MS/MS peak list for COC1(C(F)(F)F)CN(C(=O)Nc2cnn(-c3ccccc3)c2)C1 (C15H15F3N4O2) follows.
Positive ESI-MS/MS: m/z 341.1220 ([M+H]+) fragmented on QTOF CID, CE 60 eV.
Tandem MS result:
Big peaks (> 30 %): m/z 116.0505,131.0613,143.0610,186.0664
Mid-size peaks (5–30 %): m/z 77.0395,102.0348,104.0501,117.0576,132.0451,141.0461,158.0723,168.0564
